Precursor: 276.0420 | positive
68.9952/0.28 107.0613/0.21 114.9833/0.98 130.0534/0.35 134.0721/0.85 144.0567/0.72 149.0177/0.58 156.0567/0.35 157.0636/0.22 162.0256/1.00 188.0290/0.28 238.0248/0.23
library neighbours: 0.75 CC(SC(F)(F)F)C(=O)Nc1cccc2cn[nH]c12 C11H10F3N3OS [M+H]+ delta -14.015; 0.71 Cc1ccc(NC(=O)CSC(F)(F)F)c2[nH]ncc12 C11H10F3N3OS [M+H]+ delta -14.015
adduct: [M+H]+
candidate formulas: C10H8F3N3OS (+2.6 ppm), C12H7ClFN5 (-9.7 ppm), C6H11ClFN3O6 (+9.8 ppm); 45 CHNOPSFCl formulas within 10 ppm
formula: C10H8F3N3OS
fragments: 238.0248 C10H6F2N3S+, 157.0636 C9H7N3+, 114.9833 C2H2F3S+, 68.9952 CF3+
smiles: O=C(CSC(F)(F)F)Nc1cccc2cn[nH]c12
name: N-(1H-indazol-7-yl)-2-[(trifluoromethyl)sulfanyl]acetamide
instrument: Bruker timsTOF Pro 2
collision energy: 40 eV
ccs: 153.3
